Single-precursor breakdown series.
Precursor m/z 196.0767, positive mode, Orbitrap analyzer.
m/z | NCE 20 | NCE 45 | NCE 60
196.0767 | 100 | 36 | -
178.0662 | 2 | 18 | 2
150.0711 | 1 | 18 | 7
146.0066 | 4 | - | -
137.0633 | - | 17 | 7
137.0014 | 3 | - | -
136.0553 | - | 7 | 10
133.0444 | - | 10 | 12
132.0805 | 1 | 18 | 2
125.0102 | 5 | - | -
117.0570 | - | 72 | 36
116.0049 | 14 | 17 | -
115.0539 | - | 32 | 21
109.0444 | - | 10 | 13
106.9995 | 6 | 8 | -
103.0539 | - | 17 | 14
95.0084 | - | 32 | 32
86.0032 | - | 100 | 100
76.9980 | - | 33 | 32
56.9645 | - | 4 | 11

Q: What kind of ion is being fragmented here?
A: [M+H]+
Q: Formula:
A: C10H10FNO2
Q: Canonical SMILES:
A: O=C(O)c1c(F)ccc2c1CNCC2
